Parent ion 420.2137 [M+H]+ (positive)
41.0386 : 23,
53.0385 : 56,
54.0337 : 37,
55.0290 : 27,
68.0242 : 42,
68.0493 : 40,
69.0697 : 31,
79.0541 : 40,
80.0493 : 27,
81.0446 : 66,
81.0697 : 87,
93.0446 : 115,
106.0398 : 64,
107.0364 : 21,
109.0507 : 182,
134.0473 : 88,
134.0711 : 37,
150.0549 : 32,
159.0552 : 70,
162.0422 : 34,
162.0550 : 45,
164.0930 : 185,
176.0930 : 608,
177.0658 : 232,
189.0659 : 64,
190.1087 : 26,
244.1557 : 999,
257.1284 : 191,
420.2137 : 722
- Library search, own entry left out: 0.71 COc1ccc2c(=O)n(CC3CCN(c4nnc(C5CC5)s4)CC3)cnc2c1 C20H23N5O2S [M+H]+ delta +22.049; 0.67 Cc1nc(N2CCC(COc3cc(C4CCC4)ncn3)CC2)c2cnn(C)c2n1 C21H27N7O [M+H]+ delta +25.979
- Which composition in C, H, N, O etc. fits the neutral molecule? C22H25N7O2
- Report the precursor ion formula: C22H26N7O2+
- What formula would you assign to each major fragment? 257.1284 C15H17N2O2+; 244.1557 C13H18N5+; 177.0658 C9H9N2O2+; 176.0930 C8H10N5+; 164.0930 C7H10N5+; 159.0552 C9H7N2O+; 134.0473 C7H6N2O+; 81.0697 C6H9+
- Proposed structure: COc1ccc2c(=O)n(CC3CCN(c4c(C)c(C)nc5ncnn45)CC3)cnc2c1
- Instrument: Orbitrap ID-X, MSn scans merged into one pseudo-MS2
- Which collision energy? stepped or merged NCE 20/40/45/60
